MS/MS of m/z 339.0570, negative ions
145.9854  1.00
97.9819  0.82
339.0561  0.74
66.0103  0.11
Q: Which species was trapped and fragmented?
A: [M-H]-
Q: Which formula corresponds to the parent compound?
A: C11H15F3N4OS2
Q: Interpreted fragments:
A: 145.9854 C3H4N3S2-; 97.9819 C2N3S-
Q: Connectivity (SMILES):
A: CSc1nsc(NC(=O)NC2CCCC(C(F)(F)F)C2)n1
Q: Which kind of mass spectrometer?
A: Bruker timsTOF Pro 2
Q: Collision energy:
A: 20/40/60 eV combined
Q: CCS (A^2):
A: 184.3
